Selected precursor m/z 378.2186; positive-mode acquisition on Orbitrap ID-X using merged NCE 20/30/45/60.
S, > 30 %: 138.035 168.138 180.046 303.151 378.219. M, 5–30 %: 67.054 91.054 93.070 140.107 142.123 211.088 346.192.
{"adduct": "[M+H]+", "candidate_formulas": "C20H28FN3O3 (-0.4 ppm), C13H25F2N9O2 (+3.7 ppm), C18H33FNO4P (-4.8 ppm); 24 CHNOPSFCl formulas within 5 ppm", "formula": "C20H28FN3O3", "fragments": "303.151 C17H20FN2O2+; 180.046 C9H7FNO2+; 168.138 C10H18NO+; 138.035 C7H5FNO+; 93.070 C7H9+", "smiles": "COCCN1C2CCC1CC(N(C)C(=O)c1ccc(NC(C)=O)c(F)c1)C2"}
